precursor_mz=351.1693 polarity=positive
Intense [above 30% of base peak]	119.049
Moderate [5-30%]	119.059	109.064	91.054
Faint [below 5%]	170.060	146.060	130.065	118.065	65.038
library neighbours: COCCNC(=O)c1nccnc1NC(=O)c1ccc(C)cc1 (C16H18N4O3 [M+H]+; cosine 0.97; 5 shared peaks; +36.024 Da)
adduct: [M+H]+
formula: C21H22N2O3
fragments: 130.065 C9H8N+; 119.049 C8H7O+; 91.054 C7H7+
rdbe: 12
class: Benzoic acids and derivatives
smiles: CCOC(=O)C(Cc1c[nH]c2ccccc12)NC(=O)c1ccc(C)cc1
instrument: Orbitrap ID-X
collision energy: NCE 60
